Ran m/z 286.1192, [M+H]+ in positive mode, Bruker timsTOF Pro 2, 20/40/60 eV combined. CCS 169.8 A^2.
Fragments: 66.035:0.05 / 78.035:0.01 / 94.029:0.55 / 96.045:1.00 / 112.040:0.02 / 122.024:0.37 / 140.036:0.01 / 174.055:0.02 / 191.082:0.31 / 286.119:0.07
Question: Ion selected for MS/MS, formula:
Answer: C15H16N3O3+
Question: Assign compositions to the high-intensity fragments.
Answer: 191.082 C10H11N2O2+; 122.024 C6H4NO2+; 96.045 C5H6NO+; 94.029 C5H4NO+; 66.035 C4H4N+
Question: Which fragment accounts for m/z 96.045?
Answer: C5H6NO+
Question: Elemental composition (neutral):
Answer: C15H15N3O3
Question: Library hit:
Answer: 6-[(3R)-3-(pyridin-4-yloxy)pyrrolidine-1-carbonyl]-1,2-dihydropyridin-2-one
Question: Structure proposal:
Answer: c1cc(OC2CCN(C(=O)c3cccc(=O)[nH]3)C2)ccn1
